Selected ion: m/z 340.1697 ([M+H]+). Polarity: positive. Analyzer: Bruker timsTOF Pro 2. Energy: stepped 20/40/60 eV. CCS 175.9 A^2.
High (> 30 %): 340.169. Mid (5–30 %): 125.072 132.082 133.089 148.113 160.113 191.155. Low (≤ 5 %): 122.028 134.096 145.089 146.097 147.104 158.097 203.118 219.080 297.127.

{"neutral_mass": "339.1617", "candidate_formulas": "C11H20F3N7O2 (-1.9 ppm), C16H25N3O3S (+2.2 ppm), C15H28Cl2FN3 (-5.9 ppm); 42 CHNOPSFCl formulas within 10 ppm", "formula": "C16H25N3O3S", "fragments": "297.127 C14H21N2O3S+; 191.155 C12H19N2+; 160.113 C11H14N+; 148.113 C10H14N+; 134.096 C9H12N+; 133.089 C9H11N+; 132.082 C9H10N+; 125.072 C6H9N2O+", "smiles": "C1CN(c2cc(C)ccc2C)CCN1C(=O)CNS(=O)(=O)CC"}
